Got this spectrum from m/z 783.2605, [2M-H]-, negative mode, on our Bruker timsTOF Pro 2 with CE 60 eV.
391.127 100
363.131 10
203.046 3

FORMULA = C20H19F3N2O3
FRAGMENTS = 391.127 C20H18F3N2O3-, 203.046 C10H7N2O3-
SMILES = CC(C)(CNC(=O)c1ccc2c(c1)NC(=O)CO2)c1ccc(C(F)(F)F)cc1
